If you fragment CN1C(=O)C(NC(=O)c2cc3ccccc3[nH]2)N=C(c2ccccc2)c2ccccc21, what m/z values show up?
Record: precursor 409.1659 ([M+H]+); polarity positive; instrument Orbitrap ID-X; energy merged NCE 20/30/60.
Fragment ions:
strong (>30%): 221.108 249.103
medium (5-30%): 144.044
weak (<5%): 89.038 116.049 143.060 146.060 248.119 266.129 409.167
